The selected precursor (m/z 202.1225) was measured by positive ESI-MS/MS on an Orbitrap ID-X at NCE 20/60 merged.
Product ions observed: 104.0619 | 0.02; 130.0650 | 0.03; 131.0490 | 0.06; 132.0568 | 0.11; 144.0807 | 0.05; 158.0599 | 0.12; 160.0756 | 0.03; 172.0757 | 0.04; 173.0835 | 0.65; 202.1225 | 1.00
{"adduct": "[M+H]+", "formula": "C13H15NO", "rdbe": "7", "class": "Organoheterocyclic compounds / Quinolines and derivatives", "groups": "benzene ring; pyridine", "smiles": "CCCc1cc(=O)c2ccccc2n1C", "name": "Leptomerine", "reported_from": "Haplophyllum griffithianum"}
